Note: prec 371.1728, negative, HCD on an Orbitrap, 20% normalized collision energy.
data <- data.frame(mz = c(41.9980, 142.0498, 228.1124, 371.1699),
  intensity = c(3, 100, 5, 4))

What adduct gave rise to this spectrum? [M-H]-. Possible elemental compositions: C10H26FN8O4P (+0.6 ppm), C19H24N4O4 (+0.9 ppm), C15H32O8S (-4.6 ppm); 35 CHNOPSFCl formulas within 5 ppm. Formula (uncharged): C19H24N4O4. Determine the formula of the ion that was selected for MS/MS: C19H23N4O4-. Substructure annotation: carboxylic acid, amide, urea, benzene ring, indole, piperazine. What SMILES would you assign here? CC(C)C(NC(=O)N1CCN(C(=O)c2cc3ccccc3[nH]2)CC1)C(=O)O. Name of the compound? N-{[4-(1H-indol-2-ylcarbonyl)piperazin-1-yl]carbonyl}-L-valine.
